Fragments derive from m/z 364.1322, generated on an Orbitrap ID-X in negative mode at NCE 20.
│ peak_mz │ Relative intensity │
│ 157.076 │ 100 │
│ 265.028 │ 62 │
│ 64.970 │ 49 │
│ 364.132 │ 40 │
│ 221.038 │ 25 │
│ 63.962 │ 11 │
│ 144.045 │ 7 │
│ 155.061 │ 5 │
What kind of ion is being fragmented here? [M-H]-. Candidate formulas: C15H25F2N3OS2 (-3.4 ppm), C20H20ClN5 (-3.4 ppm), C17H23N3O4S (-4.0 ppm), C13H24F4NO4P (+4.3 ppm); 41 CHNOPSFCl formulas within 5 ppm. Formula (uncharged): C17H23N3O4S. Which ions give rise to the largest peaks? 265.028 C11H9N2O4S-, 157.076 C10H9N2-, 64.970 HO2S-. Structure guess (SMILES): CC1CCN(S(=O)(=O)NC(Cc2c[nH]c3ccccc23)C(=O)O)CC1.
